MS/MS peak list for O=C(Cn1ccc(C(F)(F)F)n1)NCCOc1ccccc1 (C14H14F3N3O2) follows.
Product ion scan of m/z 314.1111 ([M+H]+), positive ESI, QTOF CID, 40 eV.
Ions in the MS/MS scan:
m/z | RA % | Ion
--- | --- | ---
72.045 | 7 | C3H6NO+
101.020 | 4 | 
129.027 | 4 | 
149.033 | 100 | C5H4F3N2+
156.037 | 15 | C6H4F2N3+
176.044 | 20 | C6H5F3N3+
200.064 | 19 | 
220.070 | 13 | C8H9F3N3O+
